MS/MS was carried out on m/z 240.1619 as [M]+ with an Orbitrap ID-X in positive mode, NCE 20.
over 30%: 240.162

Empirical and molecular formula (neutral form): C16H20N2
What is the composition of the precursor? C16H20N2+
RDB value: 8
